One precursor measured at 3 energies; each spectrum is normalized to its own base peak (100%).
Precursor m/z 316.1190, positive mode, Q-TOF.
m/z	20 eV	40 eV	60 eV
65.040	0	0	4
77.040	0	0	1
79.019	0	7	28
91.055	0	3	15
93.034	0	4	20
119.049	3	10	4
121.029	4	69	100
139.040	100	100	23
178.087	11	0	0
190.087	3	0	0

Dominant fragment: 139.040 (C7H7O3+) at low energy, 121.029 (C7H5O2+) at high energy.
Question: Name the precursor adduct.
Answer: [M+H]+
Question: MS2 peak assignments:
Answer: 178.087 C10H12NO2+, 139.040 C7H7O3+, 121.029 C7H5O2+, 119.049 C8H7O+, 93.034 C6H5O+, 91.055 C7H7+, 79.019 C5H3O+
Question: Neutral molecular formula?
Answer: C17H17NO5
Question: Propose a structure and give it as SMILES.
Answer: Cc1oc(CN(C)C(=O)C2COc3ccccc32)cc1C(=O)O
Question: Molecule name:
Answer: 5-{[1-(2,3-dihydro-1-benzofuran-3-yl)-N-methylformamido]methyl}-2-methylfuran-3-carboxylic acid
